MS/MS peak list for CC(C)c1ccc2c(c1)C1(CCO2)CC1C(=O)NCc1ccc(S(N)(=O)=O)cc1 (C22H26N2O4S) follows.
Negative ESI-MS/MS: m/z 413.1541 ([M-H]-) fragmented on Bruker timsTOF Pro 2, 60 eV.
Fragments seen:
strong (>30%): 104.051 169.021 185.040 201.128
medium (5-30%): 78.974 119.061 156.013 185.097
CCS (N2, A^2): 211.8
